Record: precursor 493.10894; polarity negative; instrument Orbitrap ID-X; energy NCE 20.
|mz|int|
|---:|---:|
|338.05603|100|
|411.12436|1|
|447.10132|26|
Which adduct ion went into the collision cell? [M+HCOO]-
Which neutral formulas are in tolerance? C17H23ClF5N2O2P (+0.3 ppm), C24H18ClFN4O2 (+1.1 ppm), C16H22ClFN6O4S (+2.6 ppm), C15H22F5N4O2PS (-3.1 ppm); 167 CHNOPSFCl formulas within 5 ppm
Molecular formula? C24H18ClFN4O2
Product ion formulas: 447.10132 C24H17ClFN4O2-
List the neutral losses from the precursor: CH2O2 (formic acid from the adduct) to 447.10132
Class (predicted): Benzodiazines
Putative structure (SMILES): C(=C)C(=O)Nc1ccc2ncnc(Nc3ccc(OCc4cccc(F)c4)c(Cl)c3)c2c1
Library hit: Allitinib
